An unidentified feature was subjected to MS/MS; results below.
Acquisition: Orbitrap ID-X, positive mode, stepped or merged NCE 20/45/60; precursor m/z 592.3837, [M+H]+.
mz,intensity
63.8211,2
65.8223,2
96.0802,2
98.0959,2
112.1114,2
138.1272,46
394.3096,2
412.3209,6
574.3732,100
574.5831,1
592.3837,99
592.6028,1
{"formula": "C33H53NO8", "name": "Imperialine 3-beta-D-glucoside", "smiles": "CC1CCC2N(C1)CC1C3CC4C(CC(=O)C5CC(OC6OC(CO)C(O)C(O)C6O)CCC54C)C3CCC1C2(C)O"}
